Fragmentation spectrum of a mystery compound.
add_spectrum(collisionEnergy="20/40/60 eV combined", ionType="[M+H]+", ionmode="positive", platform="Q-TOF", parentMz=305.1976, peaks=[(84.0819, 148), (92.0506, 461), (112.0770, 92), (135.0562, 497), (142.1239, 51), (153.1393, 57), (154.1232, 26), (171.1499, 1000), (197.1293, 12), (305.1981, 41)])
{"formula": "C16H24N4O2", "smiles": "C1CCC(C(=O)NCCC)CN1C(=O)NCc1ccccn1"}
